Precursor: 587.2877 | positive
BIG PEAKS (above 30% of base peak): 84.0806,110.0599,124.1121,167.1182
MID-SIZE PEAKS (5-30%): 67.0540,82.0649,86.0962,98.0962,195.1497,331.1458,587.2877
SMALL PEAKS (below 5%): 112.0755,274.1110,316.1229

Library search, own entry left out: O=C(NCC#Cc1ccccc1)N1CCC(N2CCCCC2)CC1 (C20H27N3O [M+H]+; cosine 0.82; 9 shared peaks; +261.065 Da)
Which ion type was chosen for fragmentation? [M+H]+
Which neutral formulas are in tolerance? C27H39F4N6O2P (-0.7 ppm), C24H46ClF2N6O2PS (+1.2 ppm), C33H38N4O6 (+2.2 ppm); 224 CHNOPSFCl formulas within 5 ppm
Which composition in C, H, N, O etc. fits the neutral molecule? C33H38N4O6
Class-specific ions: 84.0806 = tetrahydropyridinium (piperidine type)
What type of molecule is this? Alkaloids and derivatives > Camptothecins
Structure, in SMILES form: CCc1c2c(nc3ccc(OC(=O)N4CCC(N5CCCCC5)CC4)cc13)-c1cc3c(c(=O)n1C2)COC(=O)C3(O)CC
Name: irinotecan
Which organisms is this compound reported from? Taiwanofungus camphoratus, Glycyrrhiza glabra
Instrument: Orbitrap ID-X
Which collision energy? stepped or merged NCE 20/45/60
